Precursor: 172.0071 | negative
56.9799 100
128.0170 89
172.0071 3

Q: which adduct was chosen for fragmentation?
[M-H]-
Monoisotopic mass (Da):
173.0147
Chemical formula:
C6H7NO3S
What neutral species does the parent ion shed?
CO2 (carbon dioxide) to 128.0170
Structure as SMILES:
C(OC)c1ncc(C(=O)O)s1
Which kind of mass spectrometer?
Orbitrap ID-X
Energy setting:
stepped or merged NCE 15/20/60
